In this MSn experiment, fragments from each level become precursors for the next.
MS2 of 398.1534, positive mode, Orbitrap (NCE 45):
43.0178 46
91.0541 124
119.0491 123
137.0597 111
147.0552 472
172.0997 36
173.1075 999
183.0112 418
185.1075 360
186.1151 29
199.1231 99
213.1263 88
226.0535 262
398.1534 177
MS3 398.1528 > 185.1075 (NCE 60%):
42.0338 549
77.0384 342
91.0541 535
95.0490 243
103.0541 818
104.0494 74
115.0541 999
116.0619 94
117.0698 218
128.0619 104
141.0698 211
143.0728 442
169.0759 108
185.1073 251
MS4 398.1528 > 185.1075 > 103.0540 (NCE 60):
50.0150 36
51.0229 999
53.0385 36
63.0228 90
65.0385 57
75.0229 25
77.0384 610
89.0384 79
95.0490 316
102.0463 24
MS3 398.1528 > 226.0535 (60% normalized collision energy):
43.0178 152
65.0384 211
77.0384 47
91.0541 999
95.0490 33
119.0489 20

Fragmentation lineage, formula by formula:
C21H24N3O3S+ -(C9H11NO3S)-> C12H13N2+ -(C4H6N2)-> C8H7+
C21H24N3O3S+ -(C11H12N2)-> C10H12NO3S+
Q: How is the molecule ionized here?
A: [M+H]+
Q: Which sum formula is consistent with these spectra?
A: C21H23N3O3S
Q: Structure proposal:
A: CC(=O)c1ccc(S(=O)(=O)NCCn2nc(C)c(-c3ccccc3)c2C)cc1
